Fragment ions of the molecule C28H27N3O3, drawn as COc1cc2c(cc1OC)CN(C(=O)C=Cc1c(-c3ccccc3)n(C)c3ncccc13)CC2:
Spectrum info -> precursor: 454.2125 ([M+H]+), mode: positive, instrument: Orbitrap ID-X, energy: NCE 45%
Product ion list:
(192.1017,0.03)
(218.0839,0.03)
(233.1073,0.09)
(234.1152,0.03)
(235.1229,0.04)
(261.1021,1.00)
(263.1178,0.18)
